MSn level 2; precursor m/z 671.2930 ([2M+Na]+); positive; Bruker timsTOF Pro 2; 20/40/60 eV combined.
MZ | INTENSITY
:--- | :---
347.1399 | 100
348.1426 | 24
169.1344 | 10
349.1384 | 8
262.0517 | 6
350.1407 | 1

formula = C16H24N2O3S
smiles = c1(C)ccc(S(=O)(=O)CC(C)NC(=O)N(C)CC(=C)C)cc1
